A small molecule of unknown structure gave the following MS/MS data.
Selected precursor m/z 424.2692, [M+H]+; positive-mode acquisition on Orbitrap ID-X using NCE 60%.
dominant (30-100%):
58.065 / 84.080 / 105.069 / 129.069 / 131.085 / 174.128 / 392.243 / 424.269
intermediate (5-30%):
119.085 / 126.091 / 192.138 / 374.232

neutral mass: 423.2621
precursor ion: C23H38NO6+
fragments: 129.069 C10H9+, 84.080 C5H10N+, 58.065 C3H8N+
diagnostic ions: 84.080 = tetrahydropyridinium (piperidine type)
formula: C23H37NO6
rdbe: 6
class: Prenol lipids
groups: alcohol, methoxy, tertiary amine, piperidine
smiles: CCN1CC2(O)CCC(OC)C34C1C(CC23)C1(O)CC(OC)C2CC4C1(O)C2OC
name: Lappaconine
reported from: Aconitum septentrionale, Aconitum lycoctonum, Aconitum orientale, among others
